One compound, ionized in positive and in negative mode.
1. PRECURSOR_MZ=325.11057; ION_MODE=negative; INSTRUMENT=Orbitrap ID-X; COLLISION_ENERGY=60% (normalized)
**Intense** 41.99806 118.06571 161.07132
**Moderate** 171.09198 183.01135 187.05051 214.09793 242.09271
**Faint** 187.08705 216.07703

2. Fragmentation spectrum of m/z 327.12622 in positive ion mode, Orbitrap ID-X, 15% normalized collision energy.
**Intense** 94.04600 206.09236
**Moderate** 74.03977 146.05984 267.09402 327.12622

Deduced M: 326.1178 from 325.11057 as [M-H]-, 326.1189 from 327.12622 as [M+H]+.
FORMULA	C14H16F2N4O3
FRAGMENTS	from the [M-H]- precursor, 214.09793 C12H12N3O-; 187.05051 C10H7N2O2-; 161.07132 C9H9N2O-; 118.06571 C8H8N-; 41.99806 CNO-
SMILES	NC(CC(F)F)C(=O)Nc1ccc(C2CC(=O)NC(=O)N2)cc1
